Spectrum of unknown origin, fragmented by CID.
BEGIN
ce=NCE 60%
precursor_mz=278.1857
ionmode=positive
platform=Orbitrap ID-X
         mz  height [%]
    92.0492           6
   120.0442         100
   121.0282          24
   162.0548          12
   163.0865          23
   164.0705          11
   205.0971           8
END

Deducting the [M+H]+ adduct from the precursor gives 278.1857 - 1.0073 = 277.1784 Da.
5 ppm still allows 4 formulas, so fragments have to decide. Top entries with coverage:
C10H24ClN7 +0.9 ppm, 0%
C15H23N3O2 -2.2 ppm, 100%
C8H20FN9O +3.4 ppm, 13%
C8H23N9S -4.7 ppm, 0%
Anyone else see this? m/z 162.0548 fits C9H8NO2+ from C15H23N3O2 but nothing from C8H20FN9O.
Assigned: C15H23N3O2; ppm error -2.2; rings + double bonds 6.
With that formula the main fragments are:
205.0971 C11H13N2O2+, loss of diethylamine (C4H11N)
164.0705 C9H10NO2+, loss of C6H14N2
163.0865 C9H11N2O+, loss of C6H13NO
162.0548 C9H8NO2+, loss of C6H16N2
120.0442 C7H6NO+, loss of C8H18N2O
92.0492 C6H6N+, loss of C9H18N2O2
Rough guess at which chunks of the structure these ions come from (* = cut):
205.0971 *CCNC(=O)c1ccc(NC(C)=O)cc1
164.0705 *C(=O)c1ccc(NC(C)=O)cc1
163.0865 *CCNC(=O)c1ccc(N*)cc1
162.0548 *C(=O)c1ccc(NC(C)=O)cc1
The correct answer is N-Acetylprocainamide, C15H23N3O2, SMILES CCN(CC)CCNC(=O)c1ccc(NC(C)=O)cc1.
